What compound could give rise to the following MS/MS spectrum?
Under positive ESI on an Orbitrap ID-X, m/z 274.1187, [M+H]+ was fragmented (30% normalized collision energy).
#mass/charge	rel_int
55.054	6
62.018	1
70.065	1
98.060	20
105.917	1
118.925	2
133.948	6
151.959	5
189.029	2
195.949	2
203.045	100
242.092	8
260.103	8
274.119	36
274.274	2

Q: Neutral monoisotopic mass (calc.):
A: 273.1113
Q: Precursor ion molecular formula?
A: C14H16N3O3+
Q: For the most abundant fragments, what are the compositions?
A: 260.103 C13H14N3O3+; 242.092 C13H12N3O2+; 203.045 C10H7N2O3+; 98.060 C5H8NO+; 55.054 C4H7+
Q: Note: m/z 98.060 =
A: C5H8NO+
Q: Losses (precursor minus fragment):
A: CH4O (methanol) to 242.092, C4H9N (pyrrolidine) to 203.045
Q: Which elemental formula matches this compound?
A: C14H15N3O3
Q: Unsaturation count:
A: 9
Q: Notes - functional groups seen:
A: ester; amide; methoxy; benzene ring; pyrrolidine; pyrazole
Q: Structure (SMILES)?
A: COC(=O)c1n[nH]c2ccc(C(=O)N3CCCC3)cc12
